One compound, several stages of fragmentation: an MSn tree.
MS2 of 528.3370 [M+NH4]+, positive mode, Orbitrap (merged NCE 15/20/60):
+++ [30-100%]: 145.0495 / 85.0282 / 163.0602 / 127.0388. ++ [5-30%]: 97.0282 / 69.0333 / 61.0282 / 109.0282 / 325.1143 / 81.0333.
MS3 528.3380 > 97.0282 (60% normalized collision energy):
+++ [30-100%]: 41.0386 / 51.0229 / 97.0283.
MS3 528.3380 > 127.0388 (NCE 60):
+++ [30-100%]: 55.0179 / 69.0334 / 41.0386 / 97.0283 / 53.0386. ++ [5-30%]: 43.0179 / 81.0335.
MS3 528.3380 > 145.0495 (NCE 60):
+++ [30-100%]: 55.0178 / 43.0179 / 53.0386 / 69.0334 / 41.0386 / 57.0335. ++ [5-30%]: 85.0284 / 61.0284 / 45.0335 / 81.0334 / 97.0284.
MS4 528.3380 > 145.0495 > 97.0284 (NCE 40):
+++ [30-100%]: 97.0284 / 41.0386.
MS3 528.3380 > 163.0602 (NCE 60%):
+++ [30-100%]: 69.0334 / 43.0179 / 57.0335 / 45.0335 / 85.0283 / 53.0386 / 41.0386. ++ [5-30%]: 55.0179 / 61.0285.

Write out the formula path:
C24H50NO11+ -(C19H45NO9)-> C5H5O2+
C24H50NO11+ -(C18H43NO8)-> C6H7O3+
C24H50NO11+ -(C18H41NO7)-> C6H9O4+ -(CH4O2)-> C5H5O2+
C24H50NO11+ -(C18H39NO6)-> C6H11O5+
Q: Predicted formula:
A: C24H46O11
Q: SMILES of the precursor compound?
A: CCCCCCCCCCCCOC1OC(CO)C(OC2OC(CO)C(O)C(O)C2O)C(O)C1O
